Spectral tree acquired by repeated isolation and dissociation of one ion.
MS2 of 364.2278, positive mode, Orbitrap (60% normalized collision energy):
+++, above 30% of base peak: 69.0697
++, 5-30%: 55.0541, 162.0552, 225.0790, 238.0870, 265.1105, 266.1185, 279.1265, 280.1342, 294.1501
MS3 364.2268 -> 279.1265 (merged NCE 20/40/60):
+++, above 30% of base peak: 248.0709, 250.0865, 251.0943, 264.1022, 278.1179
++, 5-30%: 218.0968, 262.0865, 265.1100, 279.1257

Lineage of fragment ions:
C24H30NO2+ -(C6H13)-> C18H17NO2+
Q: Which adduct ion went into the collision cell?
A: [M+H]+
Q: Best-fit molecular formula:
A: C24H29NO2
Q: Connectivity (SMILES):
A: Cc1cc2c(cc1C1(c3ccc(C(=O)O)cn3)CC1)C(C)(C)CCC2(C)C
